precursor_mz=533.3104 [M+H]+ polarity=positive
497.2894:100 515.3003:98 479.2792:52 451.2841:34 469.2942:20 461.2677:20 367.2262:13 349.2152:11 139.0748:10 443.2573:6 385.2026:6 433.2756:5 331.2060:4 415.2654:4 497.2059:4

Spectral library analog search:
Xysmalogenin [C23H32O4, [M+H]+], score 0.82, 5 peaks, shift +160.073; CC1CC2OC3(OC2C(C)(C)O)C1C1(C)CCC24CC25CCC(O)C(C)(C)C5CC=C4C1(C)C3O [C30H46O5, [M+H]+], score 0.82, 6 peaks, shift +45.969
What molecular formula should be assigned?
C30H44O8
Which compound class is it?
Lipids and lipid-like molecules > Prenol lipids
Biosynthetic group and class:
Terpenoids > Triterpenoids
Annotated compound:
Ganoderic Acid G
Elucidated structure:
CC(CC(=O)CC(C)C1CC(=O)C2(C)C3=C(C(=O)C(O)C12C)C1(C)CCC(O)C(C)(C)C1CC3O)C(=O)O
Commonly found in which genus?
Ganoderma
Instrument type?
Orbitrap ID-X
Which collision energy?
NCE 15%
